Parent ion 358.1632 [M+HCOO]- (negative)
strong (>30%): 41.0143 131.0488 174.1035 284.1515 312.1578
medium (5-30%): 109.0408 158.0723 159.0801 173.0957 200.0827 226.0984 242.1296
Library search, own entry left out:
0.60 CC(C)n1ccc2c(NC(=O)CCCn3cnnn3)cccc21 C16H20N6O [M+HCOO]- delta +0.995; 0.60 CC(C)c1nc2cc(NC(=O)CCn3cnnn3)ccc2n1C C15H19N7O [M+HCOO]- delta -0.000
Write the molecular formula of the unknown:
C15H19N7O
Predicted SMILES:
CC(C)c1nc2ccc(NC(=O)CCCn3cnnn3)cc2[nH]1
Instrument:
Orbitrap ID-X, MSn scans merged into one pseudo-MS2
Collision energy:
stepped or merged NCE 15/20/40/60
